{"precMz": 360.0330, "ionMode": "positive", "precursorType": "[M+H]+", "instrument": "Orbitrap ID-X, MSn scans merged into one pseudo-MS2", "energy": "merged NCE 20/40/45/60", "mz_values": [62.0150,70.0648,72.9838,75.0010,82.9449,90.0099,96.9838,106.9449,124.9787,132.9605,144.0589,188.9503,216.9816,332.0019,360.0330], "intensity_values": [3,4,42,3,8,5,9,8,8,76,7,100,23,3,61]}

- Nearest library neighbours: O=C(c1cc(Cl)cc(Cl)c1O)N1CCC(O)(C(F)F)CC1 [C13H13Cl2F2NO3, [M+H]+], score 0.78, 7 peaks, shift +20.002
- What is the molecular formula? C14H15Cl2N3O2S
- Give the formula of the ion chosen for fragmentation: C14H16Cl2N3O2S+
- Major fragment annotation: 216.9816 C9H7Cl2O2+; 188.9503 C7H3Cl2O2+; 144.0589 C5H10N3S+; 132.9605 C5H3Cl2+; 124.9787 C6H2ClO+
- For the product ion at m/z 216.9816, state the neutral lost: C5H9N3S
- Compute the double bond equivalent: 8
- Deduced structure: CCOc1c(Cl)cc(C(=O)Nc2nnc(C(C)C)s2)cc1Cl
- So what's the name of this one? 3,5-dichloro-4-ethoxy-N-(5-isopropyl-1,3,4-thiadiazol-2-yl)benzamide
